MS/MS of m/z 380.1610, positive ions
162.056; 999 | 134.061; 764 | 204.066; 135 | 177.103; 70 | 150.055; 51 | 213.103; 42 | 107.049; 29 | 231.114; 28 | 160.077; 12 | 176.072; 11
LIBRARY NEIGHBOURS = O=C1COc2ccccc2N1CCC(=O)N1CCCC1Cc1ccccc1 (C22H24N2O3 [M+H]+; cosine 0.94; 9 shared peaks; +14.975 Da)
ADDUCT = [M+H]+
NEUTRAL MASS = 379.1532
FORMULA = C21H21N3O4
FRAGMENTS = 204.066 C11H10NO3+, 177.103 C10H13N2O+, 162.056 C9H8NO2+, 150.055 C8H8NO2+, 134.061 C8H8NO+
GROUPS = amide; lactam; benzene ring
SMILES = O=C(CCN1C(=O)COc2ccccc21)Nc1cccc(N2CCCC2=O)c1
INSTRUMENT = Bruker timsTOF Pro 2
COLLISION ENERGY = 40 eV
CCS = 185.9
